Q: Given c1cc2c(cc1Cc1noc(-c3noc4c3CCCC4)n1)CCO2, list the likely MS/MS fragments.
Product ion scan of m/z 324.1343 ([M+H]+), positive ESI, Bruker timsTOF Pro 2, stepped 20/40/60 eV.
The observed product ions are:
77.0393:6 "C6H5+"
79.0550:5 "C6H7+"
103.0549:6 "C8H7+"
105.0708:10 "C8H9+"
122.0609:2 "C7H8NO+"
124.0764:3 "C7H10NO+"
130.0632:7
133.0658:100 "C9H9O+"
145.0770:5 "C9H9N2+"
148.0768:4
150.0563:4
158.0529:8
159.0675:9
173.0720:22 "C10H9N2O+"
175.0873:8 "C10H11N2O+"
201.0667:50 "C11H9N2O2+"
279.1139:8 "C17H15N2O2+"
324.1349:17 "C18H18N3O3+"
